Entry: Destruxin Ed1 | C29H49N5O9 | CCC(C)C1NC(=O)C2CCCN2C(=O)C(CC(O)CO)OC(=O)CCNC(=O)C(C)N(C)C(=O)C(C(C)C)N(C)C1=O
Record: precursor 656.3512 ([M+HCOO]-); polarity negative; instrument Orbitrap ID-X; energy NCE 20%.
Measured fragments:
mz[71.0132]=8  mz[259.0802]=4  mz[406.2793]=6  mz[424.2904]=100  mz[478.3008]=7  mz[496.3117]=3  mz[538.3233]=3  mz[610.3440]=54
